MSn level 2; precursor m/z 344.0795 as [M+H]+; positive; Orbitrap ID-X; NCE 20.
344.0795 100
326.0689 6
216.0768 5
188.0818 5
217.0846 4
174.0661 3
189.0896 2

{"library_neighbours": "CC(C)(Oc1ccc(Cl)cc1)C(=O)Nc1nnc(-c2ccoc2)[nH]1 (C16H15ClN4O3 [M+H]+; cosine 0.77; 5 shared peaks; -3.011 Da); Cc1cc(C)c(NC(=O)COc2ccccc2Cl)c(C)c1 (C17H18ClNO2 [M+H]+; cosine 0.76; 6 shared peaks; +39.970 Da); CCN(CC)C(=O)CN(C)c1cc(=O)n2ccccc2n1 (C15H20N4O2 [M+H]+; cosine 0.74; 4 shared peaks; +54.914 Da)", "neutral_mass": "343.0724", "formula": "C17H14ClN3O3", "fragments": "326.0689 C17H13ClN3O2+, 216.0768 C11H10N3O2+, 188.0818 C10H10N3O+", "neutral_losses": "H2O (water) to 326.0689", "smiles": "Cc1nc2ccccn2c(=O)c1NC(=O)COc1ccc(Cl)cc1"}
